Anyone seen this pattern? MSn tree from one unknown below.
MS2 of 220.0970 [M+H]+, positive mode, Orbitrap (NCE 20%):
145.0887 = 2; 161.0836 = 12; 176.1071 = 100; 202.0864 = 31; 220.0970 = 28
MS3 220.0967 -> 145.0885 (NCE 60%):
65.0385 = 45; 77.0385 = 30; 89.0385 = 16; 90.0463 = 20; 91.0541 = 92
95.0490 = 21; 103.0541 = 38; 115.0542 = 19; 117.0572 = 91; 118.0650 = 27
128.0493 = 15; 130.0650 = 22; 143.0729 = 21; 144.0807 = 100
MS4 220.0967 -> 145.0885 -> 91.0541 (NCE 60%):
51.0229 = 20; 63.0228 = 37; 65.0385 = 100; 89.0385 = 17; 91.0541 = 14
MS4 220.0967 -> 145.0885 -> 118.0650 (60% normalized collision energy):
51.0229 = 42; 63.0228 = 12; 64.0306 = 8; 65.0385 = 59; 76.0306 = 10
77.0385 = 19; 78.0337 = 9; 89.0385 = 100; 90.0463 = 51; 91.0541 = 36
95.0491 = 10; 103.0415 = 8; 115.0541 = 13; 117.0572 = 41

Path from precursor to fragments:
C12H14NO3+ -(C2H3O3)-> C10H11N+ -(C2H3)-> C8H8N+
1. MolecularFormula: C12H13NO3
2. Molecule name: 5-Methoxy-1,2-dimethyl-1H-indole-3-carboxylic acid
3. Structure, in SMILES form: COc1ccc2c(c1)c(C(=O)O)c(C)n2C
